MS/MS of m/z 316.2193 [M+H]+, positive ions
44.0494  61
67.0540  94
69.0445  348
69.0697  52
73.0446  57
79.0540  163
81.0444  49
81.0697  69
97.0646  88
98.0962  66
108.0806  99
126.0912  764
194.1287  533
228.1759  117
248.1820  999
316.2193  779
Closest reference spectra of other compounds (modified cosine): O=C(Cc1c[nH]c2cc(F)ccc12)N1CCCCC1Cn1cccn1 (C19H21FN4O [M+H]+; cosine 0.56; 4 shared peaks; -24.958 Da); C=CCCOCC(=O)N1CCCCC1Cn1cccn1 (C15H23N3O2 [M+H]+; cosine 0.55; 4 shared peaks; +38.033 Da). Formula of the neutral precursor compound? C16H27F2N3O. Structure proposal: CCC(F)(F)C(C)(C)CNC1CC(Cn2ccnc2)CC1O. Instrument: Orbitrap ID-X, MSn scans merged into one pseudo-MS2. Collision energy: NCE 20/30/40/60 merged.
